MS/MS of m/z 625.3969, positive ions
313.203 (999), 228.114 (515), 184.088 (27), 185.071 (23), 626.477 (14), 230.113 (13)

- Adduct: [2M+H]+
- So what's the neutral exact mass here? 312.1950
- Which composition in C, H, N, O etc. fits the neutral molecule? C18H24N4O
- In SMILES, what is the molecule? c1c(Cc2ccccc2)n[nH]c1C(=O)N1CCN(C)CC1(C)C
- MS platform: Bruker timsTOF Pro 2
- Which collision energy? 20/40/60 eV combined
- CCS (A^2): 254.2
